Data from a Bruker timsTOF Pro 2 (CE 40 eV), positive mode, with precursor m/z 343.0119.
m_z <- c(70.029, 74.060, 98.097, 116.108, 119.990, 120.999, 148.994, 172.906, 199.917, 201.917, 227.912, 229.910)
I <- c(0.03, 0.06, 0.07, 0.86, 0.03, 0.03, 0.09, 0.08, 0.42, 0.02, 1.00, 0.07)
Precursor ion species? [M+H]+
What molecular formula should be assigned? C13H15BrN2O2S
Structure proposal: CCC1CN(C(=O)c2cc3cc(Br)sc3[nH]2)CCO1
